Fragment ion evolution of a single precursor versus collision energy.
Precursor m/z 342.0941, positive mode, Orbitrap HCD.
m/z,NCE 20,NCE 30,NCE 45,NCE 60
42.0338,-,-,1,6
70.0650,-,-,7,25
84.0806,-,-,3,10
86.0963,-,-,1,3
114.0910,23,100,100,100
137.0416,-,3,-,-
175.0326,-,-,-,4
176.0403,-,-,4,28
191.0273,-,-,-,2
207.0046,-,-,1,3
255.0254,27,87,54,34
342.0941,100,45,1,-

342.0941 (C14H20N3O3S2+) rules the low-energy spectrum, and 114.0910 (C6H12NO+) rules the high-energy one.
Which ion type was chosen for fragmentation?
[M+H]+
Major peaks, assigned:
255.0254 C10H11N2O2S2+, 176.0403 C9H8N2S+, 114.0910 C6H12NO+, 84.0806 C5H10N+, 70.0650 C4H8N+
Which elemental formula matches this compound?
C14H19N3O3S2
Connectivity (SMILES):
CS(=O)(=O)c1cccc2sc(NCCN3CCOCC3)nc12
